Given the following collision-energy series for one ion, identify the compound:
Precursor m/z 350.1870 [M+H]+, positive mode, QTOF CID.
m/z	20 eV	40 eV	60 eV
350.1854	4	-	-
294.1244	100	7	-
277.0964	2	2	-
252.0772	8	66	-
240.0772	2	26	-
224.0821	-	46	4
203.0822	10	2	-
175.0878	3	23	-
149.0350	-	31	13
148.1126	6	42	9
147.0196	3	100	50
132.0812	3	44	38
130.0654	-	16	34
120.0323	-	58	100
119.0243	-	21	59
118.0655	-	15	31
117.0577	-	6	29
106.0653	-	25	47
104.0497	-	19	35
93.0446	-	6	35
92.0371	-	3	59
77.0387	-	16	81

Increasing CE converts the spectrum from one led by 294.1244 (C17H16N3O2+) to one led by 120.0323 (C6H4N2O+).
1. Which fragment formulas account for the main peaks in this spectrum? 294.1244 C17H16N3O2+, 252.0772 C14H10N3O2+, 240.0772 C13H10N3O2+, 224.0821 C13H10N3O+, 175.0878 C10H11N2O+, 149.0350 C7H5N2O2+, 148.1126 C10H14N+, 147.0196 C7H3N2O2+
2. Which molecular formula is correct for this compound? C21H23N3O2
3. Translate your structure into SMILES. n1cc(C(=O)N(c2ccccc2)C2CC2C)cc2c(C(C)(C)C)noc12
4. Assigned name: 3-tert-butyl-N-(2-methylcyclopropyl)-N-phenyl-[1,2]oxazolo[5,4-b]pyridine-5-carboxamide
